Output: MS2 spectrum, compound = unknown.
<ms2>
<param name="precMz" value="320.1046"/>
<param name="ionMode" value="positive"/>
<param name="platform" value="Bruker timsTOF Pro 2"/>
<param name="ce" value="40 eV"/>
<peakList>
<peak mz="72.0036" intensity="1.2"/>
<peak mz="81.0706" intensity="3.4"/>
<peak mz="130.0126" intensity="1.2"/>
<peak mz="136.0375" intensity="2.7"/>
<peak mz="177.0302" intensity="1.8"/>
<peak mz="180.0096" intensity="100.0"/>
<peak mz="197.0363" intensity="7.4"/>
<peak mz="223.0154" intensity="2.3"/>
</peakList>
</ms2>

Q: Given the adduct [M+H]+, what is the neutral mass? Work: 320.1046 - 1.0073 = 319.0973 Da.
Mass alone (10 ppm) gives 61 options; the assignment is C13H16F3N3OS, error +2.2 ppm, RDBE 6.
Consistent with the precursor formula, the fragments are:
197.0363 C6H8F3N2S+, loss of C7H9NO
180.0096 C6H5F3NS+, loss of C7H12N2O
81.0706 C6H9+, loss of C7H8F3N3OS
Observed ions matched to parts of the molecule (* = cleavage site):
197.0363 *NC(c1nc(C)cs1)C(F)(F)F
180.0096 *C(c1nc(C)cs1)C(F)(F)F
81.0706 *C1CC2CC2C1
Answer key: 3-{bicyclo[3.1.0]hexan-3-yl}-1-[2,2,2-trifluoro-1-(4-methyl-1,3-thiazol-2-yl)ethyl]urea (C13H16F3N3OS); SMILES C1C2CC(NC(=O)NC(c3nc(C)cs3)C(F)(F)F)CC12
